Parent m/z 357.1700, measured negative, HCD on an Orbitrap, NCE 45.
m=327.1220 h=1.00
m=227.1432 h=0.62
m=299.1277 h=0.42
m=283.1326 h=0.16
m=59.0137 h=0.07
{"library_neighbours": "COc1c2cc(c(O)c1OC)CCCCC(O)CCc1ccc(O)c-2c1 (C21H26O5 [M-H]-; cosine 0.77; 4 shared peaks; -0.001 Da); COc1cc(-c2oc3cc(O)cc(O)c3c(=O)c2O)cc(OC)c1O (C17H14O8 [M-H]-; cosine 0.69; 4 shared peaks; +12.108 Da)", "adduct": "[M-H]-", "candidate_formulas": "C21H26O5 (-2.1 ppm), C13H28ClFN4O4 (-2.9 ppm), C12H28F2N6S2 (-3.4 ppm), C15H31ClO7 (+4.0 ppm), C22H30S2 (-4.5 ppm); 31 CHNOPSFCl formulas within 5 ppm", "formula": "C21H26O5", "fragments": "327.1220 C19H19O5-, 299.1277 C18H19O4-, 283.1326 C18H19O3-", "groups": "phenol; alcohol; methoxy; benzene ring", "smiles": "COc1c2cc(c(O)c1OC)-c1cc(ccc1O)CCC(O)CCCC2"}
